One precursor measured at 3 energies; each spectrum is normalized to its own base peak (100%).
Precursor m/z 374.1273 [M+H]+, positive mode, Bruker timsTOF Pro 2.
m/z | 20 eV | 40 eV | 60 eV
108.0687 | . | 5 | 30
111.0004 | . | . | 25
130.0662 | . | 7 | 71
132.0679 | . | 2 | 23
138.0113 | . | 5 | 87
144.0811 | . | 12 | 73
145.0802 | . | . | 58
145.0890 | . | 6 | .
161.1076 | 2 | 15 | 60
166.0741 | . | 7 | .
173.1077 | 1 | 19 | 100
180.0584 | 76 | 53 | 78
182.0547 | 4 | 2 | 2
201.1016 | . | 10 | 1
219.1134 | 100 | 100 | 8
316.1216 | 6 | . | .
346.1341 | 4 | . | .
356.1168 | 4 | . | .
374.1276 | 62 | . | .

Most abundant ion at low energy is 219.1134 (C12H15N2O2+); at high energy it is 173.1077 (C11H13N2+).
- What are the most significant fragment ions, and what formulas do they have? 219.1134 C12H15N2O2+; 201.1016 C12H13N2O+; 180.0584 C10H11ClN+; 173.1077 C11H13N2+; 161.1076 C10H13N2+; 144.0811 C10H10N+; 138.0113 C7H5ClN+; 132.0679 C8H8N2+
- Write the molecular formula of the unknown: C19H20ClN3O3
- Proposed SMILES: O=C(CO)Nc1cccc(NC2CCCN(c3ccccc3Cl)C2=O)c1
